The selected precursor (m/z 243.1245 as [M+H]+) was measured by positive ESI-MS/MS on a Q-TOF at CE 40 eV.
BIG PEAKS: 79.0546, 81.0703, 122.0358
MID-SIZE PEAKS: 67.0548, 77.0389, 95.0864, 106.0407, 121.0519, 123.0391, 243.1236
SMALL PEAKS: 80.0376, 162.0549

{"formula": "C13H14N4O", "smiles": "c1cc(-c2noc(CC3CCC4CC34)n2)ncn1"}
